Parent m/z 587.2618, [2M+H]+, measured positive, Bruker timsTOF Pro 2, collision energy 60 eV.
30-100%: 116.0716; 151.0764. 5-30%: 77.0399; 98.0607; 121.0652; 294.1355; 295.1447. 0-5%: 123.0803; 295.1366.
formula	C15H19NO5
diagnostic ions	77.0399 = phenyl
groups	carboxylic acid; amide; methoxy; benzene ring; pyrrolidine
smiles	COc1cccc(OC)c1CC(=O)N1CCC(C(=O)O)C1
